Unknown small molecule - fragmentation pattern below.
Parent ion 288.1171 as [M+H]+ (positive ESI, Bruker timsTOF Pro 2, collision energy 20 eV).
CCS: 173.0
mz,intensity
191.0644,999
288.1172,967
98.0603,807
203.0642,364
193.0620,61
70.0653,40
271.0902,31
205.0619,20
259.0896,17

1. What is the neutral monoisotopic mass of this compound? 287.1092
2. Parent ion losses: H3N (ammonia) to 271.0902
3. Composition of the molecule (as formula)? C15H17N3OS
4. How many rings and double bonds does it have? 9
5. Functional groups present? amide, secondary amine, benzene ring, pyrrolidine, thiazole
6. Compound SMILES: Cc1ccccc1-c1cnc(NC(=O)C2CCNC2)s1
7. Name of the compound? N-[5-(2-methylphenyl)-1,3-thiazol-2-yl]pyrrolidine-3-carboxamide
